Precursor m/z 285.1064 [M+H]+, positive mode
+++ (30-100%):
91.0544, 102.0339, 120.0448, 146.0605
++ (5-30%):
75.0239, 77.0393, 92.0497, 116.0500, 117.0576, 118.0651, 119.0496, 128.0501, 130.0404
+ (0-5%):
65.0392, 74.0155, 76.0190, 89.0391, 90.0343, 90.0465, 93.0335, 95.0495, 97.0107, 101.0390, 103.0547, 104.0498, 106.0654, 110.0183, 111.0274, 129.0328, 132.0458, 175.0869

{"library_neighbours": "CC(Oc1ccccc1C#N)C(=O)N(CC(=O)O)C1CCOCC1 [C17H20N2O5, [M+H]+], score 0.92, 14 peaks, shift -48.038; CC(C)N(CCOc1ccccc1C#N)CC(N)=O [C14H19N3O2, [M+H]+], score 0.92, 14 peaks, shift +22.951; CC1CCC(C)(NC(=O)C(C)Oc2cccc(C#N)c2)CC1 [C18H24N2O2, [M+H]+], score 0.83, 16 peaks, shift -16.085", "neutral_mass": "284.0983", "candidate_formulas": "C16H16N2OS (+2.8 ppm), C13H14F6 (-3.0 ppm), C12H16N2O6 (-6.0 ppm); 31 CHNOPSFCl formulas within 10 ppm", "formula": "C16H16N2OS", "precursor_ion": "C16H17N2OS+", "fragments": "146.0605 C9H8NO+; 120.0448 C7H6NO+; 119.0496 C8H7O+; 118.0651 C8H8N+; 116.0500 C8H6N+; 102.0339 C7H4N+; 91.0544 C7H7+; 77.0393 C6H5+", "diagnostic_ions": "77.0393 = phenyl", "smiles": "N#Cc1ccccc1OCCN1CCc2sccc2C1", "name": "2-(2-{4H,5H,6H,7H-thieno[3,2-c]pyridin-5-yl}ethoxy)benzonitrile", "instrument": "Bruker timsTOF Pro 2", "collision_energy": "60 eV", "ccs": "162.5"}
